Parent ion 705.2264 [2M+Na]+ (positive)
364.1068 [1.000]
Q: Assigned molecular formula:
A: C18H16FN3O3
Q: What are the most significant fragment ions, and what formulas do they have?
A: 364.1068 C18H16FN3NaO3+
Q: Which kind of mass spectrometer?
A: Bruker timsTOF Pro 2
Q: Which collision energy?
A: 20/40/60 eV combined
Q: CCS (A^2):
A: 276.7
